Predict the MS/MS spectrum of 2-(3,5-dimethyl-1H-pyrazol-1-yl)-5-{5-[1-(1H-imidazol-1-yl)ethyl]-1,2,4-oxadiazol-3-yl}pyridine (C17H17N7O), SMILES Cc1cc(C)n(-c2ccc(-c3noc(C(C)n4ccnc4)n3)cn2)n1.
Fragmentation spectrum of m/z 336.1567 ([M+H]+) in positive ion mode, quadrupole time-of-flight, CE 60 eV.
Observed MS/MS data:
5-30%:
91.0296, 119.0612, 132.0655, 146.0724 [C8H8N3+], 156.0607, 157.0642, 173.0825, 214.1094 [C11H12N5+]
30-100%:
95.0610 [C5H7N2+], 118.0413 [C6H4N3+], 131.0612, 170.0718 [C10H8N3+], 171.0766
